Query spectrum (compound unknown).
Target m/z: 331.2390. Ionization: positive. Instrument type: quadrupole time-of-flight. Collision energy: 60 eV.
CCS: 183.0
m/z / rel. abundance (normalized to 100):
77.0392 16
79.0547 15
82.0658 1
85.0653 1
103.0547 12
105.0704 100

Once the [M+H]+ adduct is accounted for, M = 331.2390 - 1.0073 = 330.2317 Da.
Accurate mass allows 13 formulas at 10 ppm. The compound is C20H30N2O2 (+3.0 ppm, 7 rings plus double bonds).
Diagnostic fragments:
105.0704 C8H9+, loss of C12H22N2O2
103.0547 C8H7+, loss of C12H24N2O2
79.0547 C6H7+, loss of C14H24N2O2
77.0392 C6H5+, loss of C14H26N2O2; phenyl
Matched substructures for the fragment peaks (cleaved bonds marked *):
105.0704 *Cc1ccccc1C
103.0547 *Cc1ccccc1C
79.0547 *c1ccccc1*
77.0392 *c1ccccc1*
Identified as COC1(CC(=O)NC2CCN(Cc3ccccc3C)CC2)CCC1 (molecular formula C20H30N2O2).
